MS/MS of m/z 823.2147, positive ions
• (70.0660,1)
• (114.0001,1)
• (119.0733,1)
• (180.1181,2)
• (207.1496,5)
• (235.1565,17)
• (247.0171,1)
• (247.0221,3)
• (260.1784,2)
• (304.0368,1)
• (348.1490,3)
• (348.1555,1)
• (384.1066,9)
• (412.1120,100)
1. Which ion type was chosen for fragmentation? [2M+H]+
2. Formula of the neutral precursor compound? C16H21N5O4S2
3. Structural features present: amide; sulfonamide; pyrrolidine; thiazole; alkyne
4. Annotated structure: C#CCCC1(CCNC(=O)C2CCCN2S(=O)(=O)c2sc(=O)[nH]c2C)N=N1
5. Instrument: Bruker timsTOF Pro 2
6. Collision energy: 20 eV
7. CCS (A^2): 264.4
